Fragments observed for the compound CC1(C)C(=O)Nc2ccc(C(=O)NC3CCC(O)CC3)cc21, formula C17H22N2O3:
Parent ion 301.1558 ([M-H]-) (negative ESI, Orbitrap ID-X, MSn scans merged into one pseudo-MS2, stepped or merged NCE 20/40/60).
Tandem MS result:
M/Z          Intensity
=========================
301.1556     100
286.1321     25
285.1244     34
203.0819     2
188.0588     4
187.0512     4
169.0407     3
160.0766     71
145.0532     25
144.0455     30
143.0377     3
116.0506     3
